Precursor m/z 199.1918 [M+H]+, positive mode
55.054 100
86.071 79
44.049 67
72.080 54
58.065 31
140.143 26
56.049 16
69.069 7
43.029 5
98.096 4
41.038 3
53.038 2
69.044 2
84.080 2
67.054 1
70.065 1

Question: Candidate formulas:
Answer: C10H22N4 (+0.4 ppm)
Question: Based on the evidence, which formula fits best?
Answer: C10H22N4
Question: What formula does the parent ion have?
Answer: C10H23N4+
Question: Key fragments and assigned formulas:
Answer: 86.071 C3H8N3+; 55.054 C4H7+; 44.049 C2H6N+
Question: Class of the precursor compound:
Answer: Organic nitrogen compounds > Organonitrogen compounds > Guanidines
Question: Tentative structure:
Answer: NC(N)=NCCN1CCCCCCC1
Question: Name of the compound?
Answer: guanethidine sulfate
Question: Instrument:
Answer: Orbitrap ID-X
Question: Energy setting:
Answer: NCE 60%
